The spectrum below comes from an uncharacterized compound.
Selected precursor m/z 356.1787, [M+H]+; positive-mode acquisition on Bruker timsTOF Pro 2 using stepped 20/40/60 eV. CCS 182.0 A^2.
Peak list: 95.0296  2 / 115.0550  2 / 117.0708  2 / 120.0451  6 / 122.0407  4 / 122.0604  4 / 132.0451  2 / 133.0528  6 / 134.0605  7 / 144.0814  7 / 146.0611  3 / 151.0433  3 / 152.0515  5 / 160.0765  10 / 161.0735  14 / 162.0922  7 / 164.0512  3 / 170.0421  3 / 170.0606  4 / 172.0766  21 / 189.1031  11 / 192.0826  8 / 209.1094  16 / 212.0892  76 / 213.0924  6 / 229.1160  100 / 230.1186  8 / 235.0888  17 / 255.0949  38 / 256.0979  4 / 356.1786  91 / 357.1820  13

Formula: C17H23F2N3O3
Smiles: c1ccc(OC(F)F)c(N2CCC(NC(=O)NC3CCOCC3)C2)c1
Name: 3-{1-[2-(difluoromethoxy)phenyl]pyrrolidin-3-yl}-1-(oxan-4-yl)urea
